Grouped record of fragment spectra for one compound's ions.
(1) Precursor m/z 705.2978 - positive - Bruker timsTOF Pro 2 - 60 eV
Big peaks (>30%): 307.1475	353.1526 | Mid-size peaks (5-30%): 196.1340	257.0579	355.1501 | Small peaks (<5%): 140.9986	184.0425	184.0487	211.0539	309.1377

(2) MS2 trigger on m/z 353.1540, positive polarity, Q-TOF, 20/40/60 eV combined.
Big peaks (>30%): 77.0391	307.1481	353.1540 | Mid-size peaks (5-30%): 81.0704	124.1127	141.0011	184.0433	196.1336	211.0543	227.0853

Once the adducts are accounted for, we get 352.1453 from 705.2978 as [2M+H]+, 352.1467 from 353.1540 as [M+H]+.
FORMULA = C17H24N2O4S
FRAGMENTS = from the [2M+H]+ precursor, 353.1526 C17H25N2O4S+; 307.1475 C16H23N2O2S+; 257.0579 C10H13N2O4S+; 211.0539 C9H11N2O2S+; 196.1340 C11H18NO2+
SMILES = C12CCCCC1CC(C(=O)O)N2CCNS(=O)(=O)c1ccccc1
